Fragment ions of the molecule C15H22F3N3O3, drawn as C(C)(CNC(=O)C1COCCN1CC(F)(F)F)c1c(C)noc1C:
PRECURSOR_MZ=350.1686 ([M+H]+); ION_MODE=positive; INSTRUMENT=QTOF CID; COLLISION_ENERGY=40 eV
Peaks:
<mz>112.0373 138.0530 140.0685 168.0636</mz>
<intensity>5 5 13 100</intensity>
